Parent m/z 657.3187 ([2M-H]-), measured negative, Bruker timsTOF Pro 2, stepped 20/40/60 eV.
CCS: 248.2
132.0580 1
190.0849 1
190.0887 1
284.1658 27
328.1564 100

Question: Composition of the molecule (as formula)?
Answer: C19H23NO4
Question: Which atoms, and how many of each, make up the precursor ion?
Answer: C38H45N2O8-
Question: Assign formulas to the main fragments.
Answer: 328.1564 C19H22NO4-, 284.1658 C18H22NO2-
Question: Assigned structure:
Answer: COc1ccc(C2CC2C(=O)N2CCC3(C(=O)O)CCCC23)cc1
